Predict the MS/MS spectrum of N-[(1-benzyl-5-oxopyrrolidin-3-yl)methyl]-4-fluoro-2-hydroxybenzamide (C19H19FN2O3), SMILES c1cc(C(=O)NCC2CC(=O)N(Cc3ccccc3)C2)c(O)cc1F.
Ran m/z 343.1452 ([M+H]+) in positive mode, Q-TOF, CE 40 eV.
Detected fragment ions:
91.0549 100
139.0196 34 C7H4FO2+
205.1340 4 C12H17N2O+
